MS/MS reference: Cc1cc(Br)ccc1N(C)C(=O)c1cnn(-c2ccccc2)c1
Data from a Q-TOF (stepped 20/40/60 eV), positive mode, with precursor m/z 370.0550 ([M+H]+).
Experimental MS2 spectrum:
370.0556 970 C18H17BrN3O+
225.9869 175 C9H9BrNO+
197.9919 240 C8H9BrN+
171.0560 999 C10H7N2O+
144.0452 76 C9H6NO+
143.0611 39 C9H7N2+
119.0721 71 C8H9N+
118.0659 63 C8H8N+
116.0502 129 C8H6N+
77.0398 41 C6H5+
Collision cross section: 177.0
